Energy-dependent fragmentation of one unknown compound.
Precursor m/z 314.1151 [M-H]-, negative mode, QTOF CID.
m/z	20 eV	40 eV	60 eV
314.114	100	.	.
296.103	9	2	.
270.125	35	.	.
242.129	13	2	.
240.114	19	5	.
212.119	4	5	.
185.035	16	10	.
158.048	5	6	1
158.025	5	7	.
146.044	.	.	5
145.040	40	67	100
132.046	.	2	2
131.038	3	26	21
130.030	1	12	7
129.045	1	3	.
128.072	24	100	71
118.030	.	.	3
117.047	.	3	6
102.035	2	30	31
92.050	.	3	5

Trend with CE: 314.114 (C16H16N3O4-) dominant early, 145.040 (C8H5N2O-) dominant late.
Formula: C16H17N3O4
Smiles: C1CCCN(C(=O)Cn2ncc(=O)c3ccccc32)C1C(=O)O
